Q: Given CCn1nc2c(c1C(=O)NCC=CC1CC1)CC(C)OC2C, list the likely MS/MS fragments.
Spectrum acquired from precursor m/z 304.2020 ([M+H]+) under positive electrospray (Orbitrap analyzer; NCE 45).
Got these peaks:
| Product m/z | relative abundance | Annotation |
| ---: | ---: | ---: |
| 81.0698 | 100 | C6H9+ |
| 79.0541 | 67 | C6H7+ |
| 135.0916 | 15 | C8H11N2+ |
| 137.1073 | 15 | C8H13N2+ |
| 135.0552 | 14 | C7H7N2O+ |
| 163.0866 | 12 | C9H11N2O+ |
| 179.0817 | 9 | C9H11N2O2+ |
